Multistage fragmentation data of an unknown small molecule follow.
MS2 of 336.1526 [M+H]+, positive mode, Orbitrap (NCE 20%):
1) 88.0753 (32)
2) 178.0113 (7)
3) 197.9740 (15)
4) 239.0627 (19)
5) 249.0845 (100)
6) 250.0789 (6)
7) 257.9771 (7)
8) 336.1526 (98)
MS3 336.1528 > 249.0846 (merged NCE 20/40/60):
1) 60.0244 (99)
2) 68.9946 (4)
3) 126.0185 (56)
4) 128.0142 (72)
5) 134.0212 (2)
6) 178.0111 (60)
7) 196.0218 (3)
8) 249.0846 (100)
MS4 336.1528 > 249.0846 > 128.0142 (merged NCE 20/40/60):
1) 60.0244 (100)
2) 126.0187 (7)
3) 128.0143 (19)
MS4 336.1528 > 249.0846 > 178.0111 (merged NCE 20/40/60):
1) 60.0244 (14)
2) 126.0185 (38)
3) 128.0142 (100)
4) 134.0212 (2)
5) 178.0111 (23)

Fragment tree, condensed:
C14H21F3N3O3+ -(C4H9NO)-> C10H12F3N2O2+ -(C4H9N)-> C6H3F3NO2+
Formula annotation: C14H20F3N3O3
What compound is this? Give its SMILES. Cc1noc(C(F)(F)F)c1C(=O)NCC(C)(C)N1CCOCC1
